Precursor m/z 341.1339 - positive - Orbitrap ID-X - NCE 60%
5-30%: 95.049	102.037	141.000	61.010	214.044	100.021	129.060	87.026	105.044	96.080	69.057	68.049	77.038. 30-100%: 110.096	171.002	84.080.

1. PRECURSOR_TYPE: [M+H]+
2. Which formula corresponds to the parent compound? C16H24N2O2S2
3. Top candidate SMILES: O=S(=O)(c1ccccc1)N1CCCSCC1CN1CCCC1
